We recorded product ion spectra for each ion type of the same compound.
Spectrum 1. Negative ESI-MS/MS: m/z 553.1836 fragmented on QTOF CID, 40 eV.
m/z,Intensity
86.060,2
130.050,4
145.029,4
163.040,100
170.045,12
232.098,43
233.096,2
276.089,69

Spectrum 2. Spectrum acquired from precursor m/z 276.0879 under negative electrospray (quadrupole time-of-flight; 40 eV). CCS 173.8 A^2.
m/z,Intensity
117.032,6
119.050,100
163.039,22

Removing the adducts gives 277.0954 from 553.1836 as [2M-H]-, 277.0952 from 276.0879 as [M-H]-.
{"formula": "C14H15NO5", "fragments": "from the [2M-H]- precursor, 276.089 C14H14NO5-, 232.098 C13H14NO3-, 170.045 C7H8NO4-, 145.029 C9H5O2-, 130.050 C5H8NO3-", "smiles": "O=C(O)C1COCCN1C(=O)C1Cc2ccccc2O1"}
